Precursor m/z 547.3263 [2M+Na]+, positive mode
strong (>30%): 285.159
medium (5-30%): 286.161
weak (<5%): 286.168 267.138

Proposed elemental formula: C15H22N2O2
Which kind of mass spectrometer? Bruker timsTOF Pro 2
Which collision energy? 60 eV
CCS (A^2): 231.5
